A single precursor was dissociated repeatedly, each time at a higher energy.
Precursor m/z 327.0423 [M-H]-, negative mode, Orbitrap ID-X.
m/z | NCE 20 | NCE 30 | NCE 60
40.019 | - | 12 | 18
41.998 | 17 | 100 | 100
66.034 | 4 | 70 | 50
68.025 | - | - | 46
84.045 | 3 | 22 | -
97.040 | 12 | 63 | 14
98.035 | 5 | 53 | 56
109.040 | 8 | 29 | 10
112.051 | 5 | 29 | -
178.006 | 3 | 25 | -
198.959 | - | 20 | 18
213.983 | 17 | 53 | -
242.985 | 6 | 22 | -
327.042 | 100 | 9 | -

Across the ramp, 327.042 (C13H13Cl2N4O2-) is the base peak at the low end and 41.998 (CNO-) at the high end.
fragments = 213.983 C9H6Cl2NO-, 178.006 C9H5ClNO-, 112.051 C4H6N3O-, 109.040 C5H5N2O-, 98.035 C3H4N3O-, 97.040 C4H5N2O-, 84.045 C4H6NO-, 68.025 C2H2N3-
formula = C13H14Cl2N4O2
smiles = CC(NC(=O)Cn1cc(CO)nn1)c1ccc(Cl)cc1Cl
